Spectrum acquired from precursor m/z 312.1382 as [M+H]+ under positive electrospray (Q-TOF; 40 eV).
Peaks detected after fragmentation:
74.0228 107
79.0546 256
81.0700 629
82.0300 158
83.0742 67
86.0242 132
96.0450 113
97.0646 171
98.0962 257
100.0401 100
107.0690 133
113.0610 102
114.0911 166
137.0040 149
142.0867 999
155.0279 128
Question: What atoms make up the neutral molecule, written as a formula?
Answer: C14H21N3O3S
Question: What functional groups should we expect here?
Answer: amide, alcohol, urea, pyrrolidine, thiophene
Question: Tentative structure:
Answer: CCC1CN(C(=O)CC(NC(N)=O)c2cccs2)CC1O
